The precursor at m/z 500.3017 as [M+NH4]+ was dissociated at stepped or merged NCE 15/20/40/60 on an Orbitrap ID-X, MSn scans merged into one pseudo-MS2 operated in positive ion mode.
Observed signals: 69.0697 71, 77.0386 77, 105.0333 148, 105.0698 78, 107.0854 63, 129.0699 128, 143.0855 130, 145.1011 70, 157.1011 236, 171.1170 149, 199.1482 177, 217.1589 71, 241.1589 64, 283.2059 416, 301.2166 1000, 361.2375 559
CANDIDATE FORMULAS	C29H38O6 (+2.1 ppm), C19H36F2N6O6 (+3.0 ppm), C21H43ClN4O4S (-3.1 ppm), C29H39ClN2O2 (-4.4 ppm); 71 CHNOPSFCl formulas within 5 ppm
FORMULA	C29H38O6
FRAGMENTS	361.2375 C22H33O4+, 301.2166 C20H29O2+, 283.2059 C20H27O+, 199.1482 C15H19+, 157.1011 C12H13+
DIAGNOSTIC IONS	105.0333 = benzoyl; 77.0386 = phenyl
SMILES	CC(=O)OC1C(OC(=O)c2ccccc2)C2C(C)(C)CC(=O)CC2(C)C23CCC(C)(C2)C(O)CC13
